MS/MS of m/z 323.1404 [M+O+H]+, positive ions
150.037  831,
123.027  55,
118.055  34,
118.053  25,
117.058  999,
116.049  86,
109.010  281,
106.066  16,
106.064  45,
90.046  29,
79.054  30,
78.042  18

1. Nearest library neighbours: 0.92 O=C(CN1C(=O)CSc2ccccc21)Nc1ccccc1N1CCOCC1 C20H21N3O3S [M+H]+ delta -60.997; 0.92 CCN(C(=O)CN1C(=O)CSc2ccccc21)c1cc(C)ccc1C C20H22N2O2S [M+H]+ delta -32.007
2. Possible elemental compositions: C16H19FN2O3 (+0.8 ppm), C11H20ClFN6O (+3.6 ppm), C14H24FO4P (-4.6 ppm), C11H19F5N2O2 (+5.0 ppm), C9H22N8S2 (-8.7 ppm); 32 CHNOPSFCl formulas within 10 ppm
3. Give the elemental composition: C16H19FN2O3
4. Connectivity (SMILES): CNC(=O)C1(C(=O)N2CCC(Oc3cccc(F)c3)C2)CC1
5. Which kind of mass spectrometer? Bruker timsTOF Pro 2
6. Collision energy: 60 eV
7. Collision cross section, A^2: 165.1
